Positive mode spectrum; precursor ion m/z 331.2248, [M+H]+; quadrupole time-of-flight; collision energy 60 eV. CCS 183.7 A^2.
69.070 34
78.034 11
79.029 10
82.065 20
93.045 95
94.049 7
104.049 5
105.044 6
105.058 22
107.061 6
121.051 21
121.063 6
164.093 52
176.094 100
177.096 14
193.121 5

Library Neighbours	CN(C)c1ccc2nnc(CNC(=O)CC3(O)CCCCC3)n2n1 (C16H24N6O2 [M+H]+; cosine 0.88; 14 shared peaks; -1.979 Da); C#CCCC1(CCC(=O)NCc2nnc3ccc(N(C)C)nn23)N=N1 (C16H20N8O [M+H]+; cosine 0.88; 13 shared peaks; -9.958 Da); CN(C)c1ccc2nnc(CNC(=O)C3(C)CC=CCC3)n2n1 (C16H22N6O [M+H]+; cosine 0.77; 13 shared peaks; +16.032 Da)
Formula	C17H26N6O
Groups	amide
Smiles	c12ccc(N(C)C)nn1c(CNC(=O)C1(CC(C)C)CCC1)nn2
Name	N-{[6-(dimethylamino)-[1,2,4]triazolo[4,3-b]pyridazin-3-yl]methyl}-1-(2-methylpropyl)cyclobutane-1-carboxamide
